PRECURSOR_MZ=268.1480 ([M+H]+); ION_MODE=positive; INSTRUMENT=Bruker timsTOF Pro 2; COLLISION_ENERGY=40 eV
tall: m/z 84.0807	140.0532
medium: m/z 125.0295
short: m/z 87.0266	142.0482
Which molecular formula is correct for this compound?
C13H21N3OS
Major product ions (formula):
140.0532 C7H10NS+, 125.0295 C6H7NS+, 84.0807 C5H10N+
Diagnostic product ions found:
84.0807 = tetrahydropyridinium (piperidine type)
What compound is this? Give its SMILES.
CCc1cnc(C(C)NC(=O)C2CCCCN2)s1
